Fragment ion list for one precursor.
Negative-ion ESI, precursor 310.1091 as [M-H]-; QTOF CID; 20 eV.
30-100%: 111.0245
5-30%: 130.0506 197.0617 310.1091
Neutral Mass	311.1169
Precursor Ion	C15H17FNO5-
Formula	C15H18FNO5
Rdbe	7
Groups	carboxylic acid; amide; benzene ring; morpholine; aryl fluoride
Smiles	O=C(O)C1COCCN1C(=O)CCCOc1ccc(F)cc1
Name	4-[4-(4-fluorophenoxy)butanoyl]morpholine-3-carboxylic acid
